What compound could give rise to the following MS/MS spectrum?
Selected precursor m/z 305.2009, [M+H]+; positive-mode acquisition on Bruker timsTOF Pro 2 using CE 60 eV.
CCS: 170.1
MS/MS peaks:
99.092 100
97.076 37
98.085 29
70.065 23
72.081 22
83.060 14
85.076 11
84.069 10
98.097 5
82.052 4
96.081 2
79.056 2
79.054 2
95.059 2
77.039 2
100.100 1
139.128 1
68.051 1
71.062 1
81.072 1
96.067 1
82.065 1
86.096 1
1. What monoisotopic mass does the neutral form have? 304.1933
2. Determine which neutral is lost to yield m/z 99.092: C8H18N2O2S
3. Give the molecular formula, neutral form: C13H28N4O2S
4. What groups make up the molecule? tertiary amine, sulfonamide, piperazine
5. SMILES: CC(C)CN1CCN(S(=O)(=O)N2CCN(C)CC2)CC1
